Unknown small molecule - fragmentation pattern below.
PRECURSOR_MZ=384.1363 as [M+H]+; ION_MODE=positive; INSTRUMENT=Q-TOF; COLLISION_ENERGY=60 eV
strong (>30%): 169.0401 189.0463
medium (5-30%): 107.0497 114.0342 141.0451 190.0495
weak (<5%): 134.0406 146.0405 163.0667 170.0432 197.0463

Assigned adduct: [M+H]+. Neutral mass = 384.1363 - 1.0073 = 383.1290 Da.
Of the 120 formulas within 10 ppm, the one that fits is C20H18FN3O4 (+2.3 ppm, RDBE 13).
Interpreting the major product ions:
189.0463 C10H6FN2O+, loss of C10H13NO3
169.0401 C10H5N2O+, loss of C10H14FNO3
141.0451 C9H5N2+, loss of C11H14FNO4
114.0342 C8H4N+, loss of C12H15FN2O4
107.0497 C7H7O+, loss of C13H12FN3O3; hydroxybenzyl
Substructure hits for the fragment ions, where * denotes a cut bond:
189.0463 *C(=O)Nc1cnc2c(F)cccc2c1
169.0401 *C(=O)Nc1cnc2c(*)cccc2c1
141.0451 *Nc1cnc2c(*)cccc2c1
107.0497 *Cc1ccc(O)cc1
Correct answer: O=C(Nc1cnc2c(F)cccc2c1)C(=O)NC(CO)Cc1ccc(O)cc1 with formula C20H18FN3O4
